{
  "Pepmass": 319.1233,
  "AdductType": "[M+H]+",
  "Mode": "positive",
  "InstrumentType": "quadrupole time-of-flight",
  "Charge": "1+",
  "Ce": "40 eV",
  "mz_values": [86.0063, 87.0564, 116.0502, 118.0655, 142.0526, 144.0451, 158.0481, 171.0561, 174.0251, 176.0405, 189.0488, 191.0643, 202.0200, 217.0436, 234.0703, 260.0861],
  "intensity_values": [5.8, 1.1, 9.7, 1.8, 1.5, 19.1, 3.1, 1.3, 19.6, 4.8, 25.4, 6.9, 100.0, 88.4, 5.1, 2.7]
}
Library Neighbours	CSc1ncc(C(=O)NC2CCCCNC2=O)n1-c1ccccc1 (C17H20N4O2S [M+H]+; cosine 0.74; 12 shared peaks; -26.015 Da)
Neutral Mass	318.1150
Candidate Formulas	C7H20ClFN8OS (+2.2 ppm), C15H18N4O2S (+3.1 ppm), C12H14N8O3 (-9.0 ppm), C14H17F3N2O3 (-9.8 ppm); 59 CHNOPSFCl formulas within 10 ppm
Formula	C15H18N4O2S
Fragments	234.0703 C11H12N3OS+, 217.0436 C11H9N2OS+, 202.0200 C10H6N2OS+, 191.0643 C10H11N2S+, 189.0488 C10H9N2S+, 176.0405 C9H8N2S+, 174.0251 C9H6N2S+
Smiles	CSc1ncc(C(=O)NCCNC(C)=O)n1-c1ccccc1
